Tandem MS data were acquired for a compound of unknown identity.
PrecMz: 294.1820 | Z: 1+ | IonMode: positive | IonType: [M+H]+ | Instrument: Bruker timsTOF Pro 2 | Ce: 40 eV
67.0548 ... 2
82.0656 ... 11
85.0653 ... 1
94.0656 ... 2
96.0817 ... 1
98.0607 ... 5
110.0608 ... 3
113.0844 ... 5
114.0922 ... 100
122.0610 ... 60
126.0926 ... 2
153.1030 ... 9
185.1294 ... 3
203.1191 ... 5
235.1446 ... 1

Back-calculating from [M+H]+, 294.1820 - 1.0073 yields a neutral mass of 293.1747 Da.
10 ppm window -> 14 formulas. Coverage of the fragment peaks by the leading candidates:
C15H23N3O3 +2.7 ppm, 99%
C9H24N7O2P +6.2 ppm, 72%
C8H20FN9O2 +7.9 ppm, 72%
C10H21F2N7O -9.7 ppm, 71%
Formula C15H23N3O3 matches the most product ion signal (+2.7 ppm, 6 rings plus double bonds).
The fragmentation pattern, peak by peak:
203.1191 C12H15N2O+, loss of C3H9NO2
153.1030 C8H13N2O+, loss of C7H11NO2
122.0610 C7H8NO+, loss of C8H16N2O2
114.0922 C6H12NO+, loss of C9H12N2O2
113.0844 C6H11NO+, loss of C9H13N2O2
98.0607 C5H8NO+, loss of C10H16N2O2
82.0656 C5H8N+, loss of C10H16N2O3
Putative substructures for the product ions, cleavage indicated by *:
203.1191 *CC1(*)CCCN1Cc1ncc(C2CC2)o1
153.1030 *CN1CCCC1(C*)C(=O)NC
122.0610 *Cc1ncc(C2CC2)o1
114.0922 *N1CCCC1(*)COC
So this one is 1-[(5-cyclopropyl-1,3-oxazol-2-yl)methyl]-2-(methoxymethyl)-N-methylpyrrolidine-2-carboxamide, C15H23N3O3, with SMILES CNC(=O)C1(COC)CCCN1Cc1ncc(C2CC2)o1.
